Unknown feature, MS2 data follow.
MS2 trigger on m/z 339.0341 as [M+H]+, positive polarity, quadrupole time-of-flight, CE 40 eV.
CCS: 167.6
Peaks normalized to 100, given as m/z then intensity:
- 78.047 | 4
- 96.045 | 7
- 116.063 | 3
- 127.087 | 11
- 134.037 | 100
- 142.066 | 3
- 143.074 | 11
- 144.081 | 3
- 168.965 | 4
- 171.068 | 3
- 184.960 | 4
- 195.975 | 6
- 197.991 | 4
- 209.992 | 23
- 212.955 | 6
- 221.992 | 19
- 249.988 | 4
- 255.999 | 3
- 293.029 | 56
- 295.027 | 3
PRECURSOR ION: C14H16BrN2O3+
FORMULA: C14H15BrN2O3
GROUPS: carboxylic acid; tertiary amine; benzene ring; aryl bromide
SMILES: C(=O)(O)C(c1cccc(Br)c1)N(C)Cc1nocc1C
